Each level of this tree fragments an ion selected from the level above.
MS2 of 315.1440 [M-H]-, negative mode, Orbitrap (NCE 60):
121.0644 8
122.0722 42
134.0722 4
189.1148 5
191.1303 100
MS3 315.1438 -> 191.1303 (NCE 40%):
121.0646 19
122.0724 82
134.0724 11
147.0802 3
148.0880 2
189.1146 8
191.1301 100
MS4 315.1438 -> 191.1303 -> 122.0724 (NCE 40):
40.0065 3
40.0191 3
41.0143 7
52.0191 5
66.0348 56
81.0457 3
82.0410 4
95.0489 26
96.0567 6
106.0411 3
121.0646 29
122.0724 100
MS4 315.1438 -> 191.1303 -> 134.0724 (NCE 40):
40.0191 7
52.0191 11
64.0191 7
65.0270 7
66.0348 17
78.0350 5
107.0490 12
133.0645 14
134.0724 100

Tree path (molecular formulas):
C14H18F3N4O- -(C4H3F3O)-> C10H15N4- -(C4H7N)-> C6H8N3-
C14H18F3N4O- -(C4H3F3O)-> C10H15N4- -(C3H7N)-> C7H8N3-
1. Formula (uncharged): C14H19F3N4O
2. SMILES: O=C(CCC(F)(F)F)N1CCCC(c2n[nH]c(C3CC3)n2)C1
